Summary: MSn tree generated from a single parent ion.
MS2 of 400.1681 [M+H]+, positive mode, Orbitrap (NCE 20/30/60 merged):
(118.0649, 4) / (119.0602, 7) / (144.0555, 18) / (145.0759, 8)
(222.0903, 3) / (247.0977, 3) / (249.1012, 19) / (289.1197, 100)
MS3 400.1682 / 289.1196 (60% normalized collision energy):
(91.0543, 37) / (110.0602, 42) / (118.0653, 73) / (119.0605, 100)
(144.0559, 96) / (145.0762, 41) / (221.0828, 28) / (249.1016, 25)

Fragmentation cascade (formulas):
C22H19FN7+, minus C6H6FN gives C16H13N6+
{"formula": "C22H18FN7", "name": "vactosertib", "smiles": "c12ccc(-c3nc(CNc4ccccc4F)[nH]c3-c3cccc(C)n3)cn1ncn2"}
